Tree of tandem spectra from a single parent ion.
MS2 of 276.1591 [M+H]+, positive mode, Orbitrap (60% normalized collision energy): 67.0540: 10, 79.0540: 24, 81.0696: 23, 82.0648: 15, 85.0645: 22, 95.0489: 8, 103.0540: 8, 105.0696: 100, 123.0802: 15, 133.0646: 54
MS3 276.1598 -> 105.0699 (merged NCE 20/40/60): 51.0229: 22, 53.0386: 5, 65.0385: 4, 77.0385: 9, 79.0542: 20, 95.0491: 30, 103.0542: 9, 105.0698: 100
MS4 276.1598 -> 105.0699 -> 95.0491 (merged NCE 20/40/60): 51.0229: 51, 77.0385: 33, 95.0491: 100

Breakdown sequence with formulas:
C16H22NO3+ -(C8H13NO3)-> C8H9+
Question: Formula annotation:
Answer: C16H21NO3
Question: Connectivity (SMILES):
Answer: c1(C)cccc(C(=O)N2CCC(CC(=O)O)CC2)c1C
